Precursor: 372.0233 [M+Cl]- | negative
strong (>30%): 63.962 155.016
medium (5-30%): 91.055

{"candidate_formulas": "C16H16ClNO3S (-0.1 ppm), C14H18ClF2NS2 (+0.5 ppm), C9H15F4N3O2S2 (-0.8 ppm), C10H19F3NO2PS2 (-2.4 ppm), C10H17ClN5O2PS (+2.9 ppm); 46 CHNOPSFCl formulas within 5 ppm", "formula": "C16H16ClNO3S", "fragments": "91.055 C7H7-, 63.962 O2S-", "smiles": "Cc1ccc(S(=O)(=O)CCC(=O)Nc2ccc(Cl)cc2)cc1", "instrument": "Orbitrap ID-X", "collision_energy": "60% (normalized)"}
